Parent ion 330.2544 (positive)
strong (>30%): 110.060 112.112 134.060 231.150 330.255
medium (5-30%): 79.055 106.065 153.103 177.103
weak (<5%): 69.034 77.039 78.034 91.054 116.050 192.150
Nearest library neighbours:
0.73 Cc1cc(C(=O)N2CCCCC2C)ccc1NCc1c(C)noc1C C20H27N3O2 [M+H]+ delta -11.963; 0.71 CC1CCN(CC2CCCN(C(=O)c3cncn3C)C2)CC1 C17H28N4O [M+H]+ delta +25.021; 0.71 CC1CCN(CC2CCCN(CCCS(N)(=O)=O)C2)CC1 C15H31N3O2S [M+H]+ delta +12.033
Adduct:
[M+H]+
Formulas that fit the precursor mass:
C20H31N3O (+1.2 ppm), C17H32FN3O2 (-2.2 ppm), C10H29F2N9O (+2.5 ppm), C18H36NO2P (-3.8 ppm), C17H35N3OS (-9.0 ppm); 8 CHNOPSFCl formulas within 10 ppm
What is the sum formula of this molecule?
C20H31N3O
What's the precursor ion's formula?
C20H32N3O+
Major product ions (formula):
231.150 C14H19N2O+; 177.103 C10H13N2O+; 134.060 C8H8NO+; 112.112 C7H14N+; 106.065 C7H8N+
Groups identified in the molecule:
amide, tertiary amine, benzene ring, piperidine
Any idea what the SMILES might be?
NC(=O)c1cccc(CN2CCCC(CN3CCCCCC3)C2)c1
MS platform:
Bruker timsTOF Pro 2
CE:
stepped 20/40/60 eV
CCS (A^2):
177.6
